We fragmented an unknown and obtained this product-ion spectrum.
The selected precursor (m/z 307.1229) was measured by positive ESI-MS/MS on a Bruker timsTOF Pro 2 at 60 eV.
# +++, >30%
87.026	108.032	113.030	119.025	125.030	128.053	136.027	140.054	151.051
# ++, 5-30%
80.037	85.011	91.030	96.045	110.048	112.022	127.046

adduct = [M+H]+
neutral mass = 306.1150
precursor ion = C14H19N4O2S+
fragments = 151.051 C7H7N2O2+, 140.054 C7H10NS+, 136.027 C6H4N2O2+, 128.053 C6H10NS+, 125.030 C6H7NS+, 119.025 C6H3N2O+, 113.030 C5H7NS+, 108.032 C5H4N2O+
formula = C14H18N4O2S
rdbe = 8
smiles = CCc1cnc(CCNC(=O)Nc2ccc(OC)nc2)s1
